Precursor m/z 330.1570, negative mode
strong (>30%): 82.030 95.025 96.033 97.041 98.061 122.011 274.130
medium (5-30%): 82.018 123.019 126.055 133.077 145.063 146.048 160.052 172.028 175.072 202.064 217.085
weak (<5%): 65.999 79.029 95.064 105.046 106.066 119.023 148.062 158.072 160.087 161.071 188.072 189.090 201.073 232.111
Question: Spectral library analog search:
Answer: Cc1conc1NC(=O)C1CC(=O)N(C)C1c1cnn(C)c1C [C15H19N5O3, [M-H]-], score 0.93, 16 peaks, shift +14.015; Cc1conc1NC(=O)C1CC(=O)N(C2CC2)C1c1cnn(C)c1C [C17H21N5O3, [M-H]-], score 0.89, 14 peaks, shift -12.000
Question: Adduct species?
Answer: [M-H]-
Question: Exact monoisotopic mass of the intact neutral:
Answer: 331.1644
Question: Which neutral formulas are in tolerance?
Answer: C16H21N5O3 (-0.5 ppm), C15H25NO7 (+3.5 ppm), C13H28ClF2N3S (-5.4 ppm); 34 CHNOPSFCl formulas within 10 ppm
Question: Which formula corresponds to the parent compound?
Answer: C16H21N5O3
Question: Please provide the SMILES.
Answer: N(C(=O)C1CC(=O)N(CC)C1c1cnn(C)c1C)c1nocc1C
Question: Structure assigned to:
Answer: (2S,3S)-2-(1,5-dimethyl-1H-pyrazol-4-yl)-1-ethyl-N-(4-methyl-1,2-oxazol-3-yl)-5-oxopyrrolidine-3-carboxamide
Question: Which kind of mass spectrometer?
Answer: Bruker timsTOF Pro 2
Question: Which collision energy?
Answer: 60 eV
Question: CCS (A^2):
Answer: 181.0
